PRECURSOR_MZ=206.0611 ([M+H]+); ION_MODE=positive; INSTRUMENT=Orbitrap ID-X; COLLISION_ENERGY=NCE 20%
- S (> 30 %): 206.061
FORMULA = C11H8FNO2
RDBE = 8
